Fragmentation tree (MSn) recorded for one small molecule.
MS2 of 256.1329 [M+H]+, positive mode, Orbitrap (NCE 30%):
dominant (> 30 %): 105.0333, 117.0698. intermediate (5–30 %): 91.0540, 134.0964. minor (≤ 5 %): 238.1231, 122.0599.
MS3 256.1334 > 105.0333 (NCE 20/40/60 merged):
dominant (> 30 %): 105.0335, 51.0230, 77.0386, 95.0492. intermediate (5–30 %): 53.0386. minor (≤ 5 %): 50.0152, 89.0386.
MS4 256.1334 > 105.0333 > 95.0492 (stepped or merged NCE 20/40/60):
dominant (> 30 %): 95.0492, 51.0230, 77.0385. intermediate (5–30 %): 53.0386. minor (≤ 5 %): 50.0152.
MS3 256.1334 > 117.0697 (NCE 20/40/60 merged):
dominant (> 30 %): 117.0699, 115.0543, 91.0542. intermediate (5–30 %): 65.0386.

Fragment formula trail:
C16H18NO2+ -(C9H13NO)-> C7H5O+
C16H18NO2+ -(C7H9NO2)-> C9H9+
Which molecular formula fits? C16H17NO2
Structure, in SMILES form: O=C(NC(CO)Cc1ccccc1)c1ccccc1
State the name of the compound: N-benzoylphenylalaninol
